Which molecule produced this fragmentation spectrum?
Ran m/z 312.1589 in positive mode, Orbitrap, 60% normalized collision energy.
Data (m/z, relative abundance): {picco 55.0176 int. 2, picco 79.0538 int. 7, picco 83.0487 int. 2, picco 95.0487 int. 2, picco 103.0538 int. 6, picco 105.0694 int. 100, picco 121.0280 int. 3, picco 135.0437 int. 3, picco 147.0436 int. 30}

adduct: [M+H]+
neutral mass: 311.1521
precursor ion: C19H22NO3+
fragments: 147.0436 C9H7O2+; 121.0280 C7H5O2+; 105.0694 C8H9+; 103.0538 C8H7+; 79.0538 C6H7+
formula: C19H21NO3
rdbe: 10
groups: amide; benzene ring
smiles: O=C(CCC1COc2ccccc2O1)NC(C)c1ccccc1
